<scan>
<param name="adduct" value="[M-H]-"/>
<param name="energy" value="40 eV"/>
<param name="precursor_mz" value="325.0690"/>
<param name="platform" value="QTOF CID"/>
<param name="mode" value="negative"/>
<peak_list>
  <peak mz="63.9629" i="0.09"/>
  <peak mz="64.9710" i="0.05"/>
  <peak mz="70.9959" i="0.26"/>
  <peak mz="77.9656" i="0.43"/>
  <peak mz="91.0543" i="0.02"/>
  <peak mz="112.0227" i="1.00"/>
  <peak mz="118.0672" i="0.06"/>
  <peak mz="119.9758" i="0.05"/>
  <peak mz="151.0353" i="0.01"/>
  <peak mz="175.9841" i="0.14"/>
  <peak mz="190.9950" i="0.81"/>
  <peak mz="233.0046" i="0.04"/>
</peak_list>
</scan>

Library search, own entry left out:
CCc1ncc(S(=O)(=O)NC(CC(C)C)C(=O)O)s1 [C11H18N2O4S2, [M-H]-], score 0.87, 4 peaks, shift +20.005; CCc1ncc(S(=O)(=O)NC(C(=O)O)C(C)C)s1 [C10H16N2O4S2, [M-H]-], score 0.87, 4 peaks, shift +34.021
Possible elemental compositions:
C14H18N2O3S2 (+1.2 ppm), C11H14ClF3N4O2 (+1.7 ppm), C15H11FN6S (+3.9 ppm), C15H6N10 (-4.3 ppm), C10H16ClFN4O5 (-9.4 ppm); 85 CHNOPSFCl formulas within 10 ppm
What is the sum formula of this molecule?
C14H18N2O3S2
What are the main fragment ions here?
190.9950 C5H7N2O2S2-, 175.9841 C5H6NO2S2-, 112.0227 C5H6NS-, 77.9656 NO2S-, 63.9629 O2S-
Give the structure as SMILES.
Cc1nc(C)c(S(=O)(=O)NC(CO)Cc2ccccc2)s1
